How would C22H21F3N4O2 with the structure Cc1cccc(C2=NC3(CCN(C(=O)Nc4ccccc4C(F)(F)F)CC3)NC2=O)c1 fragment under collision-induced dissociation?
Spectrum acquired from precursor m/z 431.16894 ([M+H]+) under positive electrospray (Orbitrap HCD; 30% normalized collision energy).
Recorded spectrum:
**dominant [>30%]** 270.12358 [C15H16N3O2+]
**intermediate [5-30%]** 242.09235 [C13H12N3O2+] 244.14442 [C14H18N3O+] 198.09127 [C13H12NO+] 227.11786 [C14H15N2O+] 125.07083 [C6H9N2O+] 242.12833 [C14H16N3O+]
**minor [<5%]** 187.12302 [C12H15N2+] 118.06525 [C8H8N+] 199.12289 [C13H15N2+] 215.11801 [C13H15N2O+] 105.06977 241.09707 [C14H13N2O2+] 82.06507 [C5H8N+] 216.14943 [C13H18N3+]
